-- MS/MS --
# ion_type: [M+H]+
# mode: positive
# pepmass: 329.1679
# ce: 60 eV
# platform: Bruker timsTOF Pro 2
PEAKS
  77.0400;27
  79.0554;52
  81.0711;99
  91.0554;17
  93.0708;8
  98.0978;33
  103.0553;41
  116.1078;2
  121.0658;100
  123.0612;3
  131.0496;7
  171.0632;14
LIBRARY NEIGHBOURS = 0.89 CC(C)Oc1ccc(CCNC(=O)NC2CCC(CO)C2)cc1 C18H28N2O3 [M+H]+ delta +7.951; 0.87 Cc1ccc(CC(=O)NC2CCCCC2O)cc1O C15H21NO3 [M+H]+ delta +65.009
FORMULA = C16H22F2N2O3
FRAGMENTS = 171.0632 C9H9F2O+; 131.0496 C9H7O+; 98.0978 C6H12N+; 81.0711 C6H9+
RDBE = 6
SMILES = O=C(NCCc1ccc(OC(F)F)cc1)NCC1CCCC1O
